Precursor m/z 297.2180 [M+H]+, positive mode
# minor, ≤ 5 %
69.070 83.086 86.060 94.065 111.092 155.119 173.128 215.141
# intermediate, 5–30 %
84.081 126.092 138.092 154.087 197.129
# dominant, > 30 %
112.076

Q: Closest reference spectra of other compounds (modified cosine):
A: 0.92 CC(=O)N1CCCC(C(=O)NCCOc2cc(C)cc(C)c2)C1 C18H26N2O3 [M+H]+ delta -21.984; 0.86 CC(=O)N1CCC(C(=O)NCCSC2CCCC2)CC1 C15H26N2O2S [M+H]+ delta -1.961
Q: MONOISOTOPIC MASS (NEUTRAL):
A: 296.2100
Q: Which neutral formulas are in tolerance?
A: C13H29FN2O4 (-1.4 ppm), C16H28N2O3 (+2.5 ppm), C9H25FN8O2 (+7.7 ppm); 11 CHNOPSFCl formulas within 10 ppm
Q: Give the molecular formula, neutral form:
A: C16H28N2O3
Q: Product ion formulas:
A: 197.129 C10H17N2O2+, 155.119 C8H15N2O+, 154.087 C8H12NO2+, 138.092 C8H12NO+, 126.092 C7H12NO+, 112.076 C6H10NO+, 84.081 C5H10N+, 83.086 C6H11+
Q: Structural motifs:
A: amide; piperidine
Q: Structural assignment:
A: CC(=O)N1CCCC(C(=O)NCCOC2CCCCC2)C1
Q: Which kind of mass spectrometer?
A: Bruker timsTOF Pro 2
Q: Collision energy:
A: 40 eV
Q: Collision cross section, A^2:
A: 173.5
